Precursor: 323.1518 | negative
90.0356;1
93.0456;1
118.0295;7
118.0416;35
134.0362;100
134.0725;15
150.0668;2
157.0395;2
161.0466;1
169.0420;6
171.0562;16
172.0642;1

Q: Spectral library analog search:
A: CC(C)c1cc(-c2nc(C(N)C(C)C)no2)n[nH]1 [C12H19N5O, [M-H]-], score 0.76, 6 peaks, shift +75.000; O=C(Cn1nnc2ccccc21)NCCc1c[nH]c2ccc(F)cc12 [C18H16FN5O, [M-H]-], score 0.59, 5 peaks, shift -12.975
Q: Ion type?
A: [M-H]-
Q: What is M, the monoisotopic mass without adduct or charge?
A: 324.1586
Q: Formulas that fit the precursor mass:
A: C18H20N4O2 (+1.4 ppm), C13H23F3N4S (-1.5 ppm), C16H30Cl2O2 (-9.9 ppm); 35 CHNOPSFCl formulas within 10 ppm
Q: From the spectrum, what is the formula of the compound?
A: C18H20N4O2
Q: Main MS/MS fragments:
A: 171.0562 C10H7N2O-, 169.0420 C10H5N2O-
Q: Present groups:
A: methoxy; benzene ring; pyrazole
Q: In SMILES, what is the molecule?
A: c1c(-c2nc(C3(c4cccc(OC)c4)CC3)no2)n[nH]c1C(C)C
Q: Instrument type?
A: Bruker timsTOF Pro 2
Q: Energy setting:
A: 60 eV
Q: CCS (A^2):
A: 189.7
